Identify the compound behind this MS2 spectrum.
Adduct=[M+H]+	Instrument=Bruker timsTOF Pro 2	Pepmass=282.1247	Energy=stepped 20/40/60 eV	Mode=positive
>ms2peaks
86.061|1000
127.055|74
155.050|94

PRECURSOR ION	C16H16N3O2+
FORMULA	C16H15N3O2
RDBE	11
GROUPS	secondary amine, benzene ring, morpholine
SMILES	c1ccc2c(-c3nc(C4COCCN4)no3)cccc2c1
NAME	3-[5-(naphthalen-1-yl)-1,2,4-oxadiazol-3-yl]morpholine
